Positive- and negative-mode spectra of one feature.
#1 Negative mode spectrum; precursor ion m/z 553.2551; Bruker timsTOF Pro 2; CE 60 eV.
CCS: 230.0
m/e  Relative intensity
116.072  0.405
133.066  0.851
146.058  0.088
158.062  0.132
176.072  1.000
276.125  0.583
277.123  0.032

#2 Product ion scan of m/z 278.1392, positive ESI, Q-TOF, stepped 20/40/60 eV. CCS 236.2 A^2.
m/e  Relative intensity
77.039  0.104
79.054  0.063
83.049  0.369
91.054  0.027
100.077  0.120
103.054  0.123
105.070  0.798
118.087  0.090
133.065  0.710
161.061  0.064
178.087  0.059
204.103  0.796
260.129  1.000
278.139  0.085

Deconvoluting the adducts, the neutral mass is 277.1312 from 553.2551 as [2M-H]-; 277.1319 from 278.1392 as [M+H]+.
{"formula": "C15H19NO4", "fragments": "from the [M+H]+ precursor, 260.129 C15H18NO3+, 204.103 C12H14NO2+, 133.065 C9H9O+, 105.070 C8H9+, 83.049 C5H7O+", "smiles": "c12ccccc1OCC(C(=O)NC(C)C(C)C(=O)O)C2"}
